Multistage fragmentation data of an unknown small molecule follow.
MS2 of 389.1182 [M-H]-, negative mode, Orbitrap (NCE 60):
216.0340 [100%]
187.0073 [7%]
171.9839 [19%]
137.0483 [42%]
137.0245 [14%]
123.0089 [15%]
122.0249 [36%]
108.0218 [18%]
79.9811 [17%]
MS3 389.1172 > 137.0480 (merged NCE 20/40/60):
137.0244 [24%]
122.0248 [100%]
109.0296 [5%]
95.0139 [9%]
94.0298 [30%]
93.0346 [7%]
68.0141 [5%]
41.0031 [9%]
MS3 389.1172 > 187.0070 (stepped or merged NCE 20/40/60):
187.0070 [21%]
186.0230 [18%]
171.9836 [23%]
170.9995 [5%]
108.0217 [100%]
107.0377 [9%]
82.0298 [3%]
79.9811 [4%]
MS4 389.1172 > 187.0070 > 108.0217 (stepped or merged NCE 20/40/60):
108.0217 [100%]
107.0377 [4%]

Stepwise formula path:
C19H21N2O5S- -(C12H14N2O)-> C7H7O4S-
Write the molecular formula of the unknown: C19H22N2O5S. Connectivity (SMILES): COc1ccc(OC)c(S(=O)(=O)NCC2CC(=O)N(c3ccccc3)C2)c1.
